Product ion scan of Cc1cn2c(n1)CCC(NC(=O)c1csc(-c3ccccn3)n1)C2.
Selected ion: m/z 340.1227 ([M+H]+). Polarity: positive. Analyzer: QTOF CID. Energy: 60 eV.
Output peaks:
78.035 | 20
80.051 | 4
81.045 | 4
91.054 | 3
92.051 | 5
95.061 | 30
96.069 | 37
105.046 | 4
109.077 | 12
119.062 | 9
120.069 | 35
122.007 | 18
133.077 | 39
134.007 | 10
135.093 | 100
136.023 | 6
161.018 | 92
163.033 | 27
178.099 | 84
189.013 | 55
Collision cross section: 186.0
